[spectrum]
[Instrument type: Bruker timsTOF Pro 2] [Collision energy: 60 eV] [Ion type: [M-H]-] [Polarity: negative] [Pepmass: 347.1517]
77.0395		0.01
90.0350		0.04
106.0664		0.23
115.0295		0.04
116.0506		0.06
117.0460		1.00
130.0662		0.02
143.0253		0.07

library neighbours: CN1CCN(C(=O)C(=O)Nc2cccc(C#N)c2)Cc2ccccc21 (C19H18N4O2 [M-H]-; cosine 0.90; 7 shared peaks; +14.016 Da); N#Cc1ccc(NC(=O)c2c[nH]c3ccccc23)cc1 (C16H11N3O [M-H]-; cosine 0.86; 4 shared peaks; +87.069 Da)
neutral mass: 348.1586
formula: C20H20N4O2
fragments: 143.0253 C8H3N2O-, 117.0460 C7H5N2-, 116.0506 C8H6N-, 115.0295 C7H3N2-, 106.0664 C7H8N-
smiles: CC1CN(C)c2ccccc2CN1C(=O)C(=O)Nc1ccc(C#N)cc1
